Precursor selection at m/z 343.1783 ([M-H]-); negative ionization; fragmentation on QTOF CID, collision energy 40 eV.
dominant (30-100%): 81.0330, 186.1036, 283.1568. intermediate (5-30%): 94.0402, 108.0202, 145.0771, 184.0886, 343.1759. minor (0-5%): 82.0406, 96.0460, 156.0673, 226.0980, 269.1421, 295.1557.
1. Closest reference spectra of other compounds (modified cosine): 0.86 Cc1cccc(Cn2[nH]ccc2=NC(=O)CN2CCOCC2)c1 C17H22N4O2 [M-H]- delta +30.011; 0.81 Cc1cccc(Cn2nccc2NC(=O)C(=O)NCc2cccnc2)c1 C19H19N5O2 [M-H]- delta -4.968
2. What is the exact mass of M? 344.1848
3. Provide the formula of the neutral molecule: C18H24N4O3
4. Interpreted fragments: 283.1568 C16H19N4O-, 186.1036 C11H12N3-, 184.0886 C11H10N3-, 108.0202 C4H2N3O-, 81.0330 C5H5O-
5. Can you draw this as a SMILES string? Cc1cccc(Cn2[nH]ccc2=NC(=O)CN2CCOCC(O)C2)c1
6. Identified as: 2-(6-hydroxy-1,4-oxazepan-4-yl)-N-{2-[(3-methylphenyl)methyl]-2,3-dihydro-1H-pyrazol-3-ylidene}acetamide
